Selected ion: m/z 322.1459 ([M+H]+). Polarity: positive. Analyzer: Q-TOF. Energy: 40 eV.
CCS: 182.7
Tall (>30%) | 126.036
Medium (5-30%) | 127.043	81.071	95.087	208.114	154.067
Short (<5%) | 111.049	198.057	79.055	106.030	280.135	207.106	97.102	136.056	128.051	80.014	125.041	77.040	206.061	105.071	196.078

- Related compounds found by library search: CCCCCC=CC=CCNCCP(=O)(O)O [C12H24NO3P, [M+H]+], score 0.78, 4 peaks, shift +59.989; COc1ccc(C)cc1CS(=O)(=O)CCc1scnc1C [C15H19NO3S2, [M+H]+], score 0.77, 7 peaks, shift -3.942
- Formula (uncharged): C17H20FNO4
- What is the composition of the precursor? C17H21FNO4+
- What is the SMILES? CC(Oc1ccc(NC(=O)CC2=CCCCC2)cc1F)C(=O)O
